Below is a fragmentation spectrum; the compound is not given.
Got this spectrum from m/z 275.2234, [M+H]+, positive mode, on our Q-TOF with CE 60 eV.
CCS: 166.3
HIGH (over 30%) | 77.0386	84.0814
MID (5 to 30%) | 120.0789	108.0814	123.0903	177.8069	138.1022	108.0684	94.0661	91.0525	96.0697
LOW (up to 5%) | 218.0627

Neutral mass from [M+H]+: 275.2234 - 1.0073 = 274.2161 Da.
4 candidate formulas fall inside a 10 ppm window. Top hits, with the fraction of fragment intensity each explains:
C16H26N4 +1.4 ppm, 81%
C13H27FN4O -2.8 ppm, 22%
C15H31ClN2 -5.3 ppm, 16%
Formula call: C16H26N4 | +1.4 ppm | RDBE 6
Going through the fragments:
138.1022 C7H12N3+, loss of C9H15N
123.0903 C7H11N2+, loss of C9H16N2
108.0814 C7H10N+, loss of C9H17N3
108.0684 C6H8N2+, loss of C10H19N2
94.0661 C6H8N+, loss of C10H19N3
84.0814 C5H10N+, loss of C11H17N3; tetrahydropyridinium (piperidine type)
77.0386 C6H5+, loss of C10H22N4
Confirmed: CCc1nc(C)cc(NC2CCN(CC3CC3)CC2)n1 (C16H26N4).
